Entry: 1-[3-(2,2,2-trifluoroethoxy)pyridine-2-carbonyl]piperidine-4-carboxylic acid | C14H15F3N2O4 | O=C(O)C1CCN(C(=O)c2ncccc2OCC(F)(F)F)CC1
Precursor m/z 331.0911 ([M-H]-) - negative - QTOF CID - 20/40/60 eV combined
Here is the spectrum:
331.0904	97	C14H14F3N2O4-
311.0846	100	C14H13F2N2O4-
271.0719	4	C14H11N2O4-
247.0886	3	C13H12FN2O2-
227.0828	5	C13H11N2O2-
199.0869	6	C12H11N2O-
198.0561	3	C12H8NO2-
183.0137	4	C8H3F2NO2-
178.0183	13	C8H3FN2O2-
128.0721	13	C6H10NO2-
CCS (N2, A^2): 185.6
